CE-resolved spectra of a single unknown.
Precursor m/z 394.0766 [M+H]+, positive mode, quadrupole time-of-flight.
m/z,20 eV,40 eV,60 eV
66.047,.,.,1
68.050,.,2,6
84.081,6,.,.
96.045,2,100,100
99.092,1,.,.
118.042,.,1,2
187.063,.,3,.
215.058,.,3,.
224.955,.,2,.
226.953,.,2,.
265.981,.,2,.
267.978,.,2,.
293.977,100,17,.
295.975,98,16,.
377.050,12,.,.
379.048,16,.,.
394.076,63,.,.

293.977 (C12H9BrNO3+) dominates at low energy and 96.045 (C5H6NO+) at high energy.
Formula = C17H20BrN3O3
Smiles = C1CN(C(=O)c2ccc(OCc3cc(C)no3)c(Br)c2)CCC1N
